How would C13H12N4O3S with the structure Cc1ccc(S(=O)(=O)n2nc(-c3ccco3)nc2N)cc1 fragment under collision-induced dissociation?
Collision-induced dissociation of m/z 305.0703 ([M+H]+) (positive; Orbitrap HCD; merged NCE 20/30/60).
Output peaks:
ProductMz  Height     annotation
305.0705   704        C13H13N4O3S+
155.0160   465        C7H7O2S+
150.0536   999        C6H6N4O+
122.0586   21         C5H6N4+
119.0602   405
109.0646   243
108.0315   35
95.0362    41
94.0284    24
91.0539    869        C7H7+
80.0253    23
67.0413    59
65.0383    87
